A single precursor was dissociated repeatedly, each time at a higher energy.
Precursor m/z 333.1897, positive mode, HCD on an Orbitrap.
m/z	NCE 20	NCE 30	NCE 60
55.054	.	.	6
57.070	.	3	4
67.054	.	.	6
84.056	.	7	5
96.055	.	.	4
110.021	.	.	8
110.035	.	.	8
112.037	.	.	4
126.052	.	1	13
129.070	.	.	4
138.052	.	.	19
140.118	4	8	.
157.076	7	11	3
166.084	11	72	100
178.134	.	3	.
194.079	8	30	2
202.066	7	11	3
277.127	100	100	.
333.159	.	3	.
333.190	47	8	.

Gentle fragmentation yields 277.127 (C11H16F3N4O+) as the main ion, while stronger fragmentation makes 166.084 (C7H11F3N+) the main ion.
1. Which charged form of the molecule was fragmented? [M+H]+
2. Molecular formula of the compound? C15H23F3N4O
3. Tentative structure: CC(C)(C)n1cc(NC(=O)C2CCCN(CC(F)(F)F)C2)cn1
